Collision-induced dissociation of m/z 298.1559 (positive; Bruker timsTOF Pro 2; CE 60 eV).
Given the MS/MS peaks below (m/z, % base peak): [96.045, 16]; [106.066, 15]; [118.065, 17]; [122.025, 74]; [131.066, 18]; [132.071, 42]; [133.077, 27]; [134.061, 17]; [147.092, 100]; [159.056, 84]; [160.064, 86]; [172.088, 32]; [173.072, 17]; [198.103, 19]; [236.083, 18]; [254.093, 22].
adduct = [M+H]+
candidate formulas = C17H19N3O2 (+3.0 ppm), C14H23ClF3N (+5.1 ppm), C10H24FN5S2 (+9.8 ppm); 22 CHNOPSFCl formulas within 10 ppm
formula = C17H19N3O2
precursor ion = C17H20N3O2+
groups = amide, aniline nitrogen, benzene ring
smiles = CN1CCc2ccc(NC(=O)c3coc(C4CCC4)n3)cc21
